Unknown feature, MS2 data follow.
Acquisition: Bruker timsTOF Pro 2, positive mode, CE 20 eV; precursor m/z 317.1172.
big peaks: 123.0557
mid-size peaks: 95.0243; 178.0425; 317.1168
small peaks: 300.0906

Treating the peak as [M+H]+ leaves a neutral of 317.1172 - 1.0073 = 316.1099 Da.
Mass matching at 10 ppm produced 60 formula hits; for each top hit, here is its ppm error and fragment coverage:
C11H14F2N6O3 +1.2 ppm, 100%
C8H19Cl2FN8 +1.7 ppm, 100%
C14H16N6OS -2.2 ppm, 100%
C16H17ClN4O +2.6 ppm, 100%
C15H17N4O2P +3.2 ppm, 100%
No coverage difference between C16H17ClN4O and C11H14F2N6O3 was observed; formula = C16H17ClN4O (+2.6 ppm, RDBE 10).
Top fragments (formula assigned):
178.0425 C10H9ClN+, loss of C6H9N3O
123.0557 C6H7N2O+, loss of C10H11ClN2
95.0243 C4H3N2O+, loss of C12H15ClN2
Possible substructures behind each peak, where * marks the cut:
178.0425 *CCc1c[nH]c2ccc(Cl)cc12
123.0557 *C(=O)c1cnn(CC)c1
95.0243 *C(=O)c1cnn(*)c1
Our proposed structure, c1cc(Cl)cc2c(CCNC(=O)c3cnn(CC)c3)c[nH]c12, matches the formula C16H17ClN4O.
